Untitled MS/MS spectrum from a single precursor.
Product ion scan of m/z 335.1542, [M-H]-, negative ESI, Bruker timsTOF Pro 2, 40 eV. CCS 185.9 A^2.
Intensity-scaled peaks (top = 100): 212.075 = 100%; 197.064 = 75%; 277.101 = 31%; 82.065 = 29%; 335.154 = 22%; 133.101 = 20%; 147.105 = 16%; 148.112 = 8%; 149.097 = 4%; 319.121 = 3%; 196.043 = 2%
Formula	C16H24N4O2S
Name	4-tert-butyl-N-[(1-ethyl-4-methyl-1H-1,2,3-triazol-5-yl)methyl]benzene-1-sulfonamide
Smiles	CCn1nnc(C)c1CNS(=O)(=O)c1ccc(C(C)(C)C)cc1
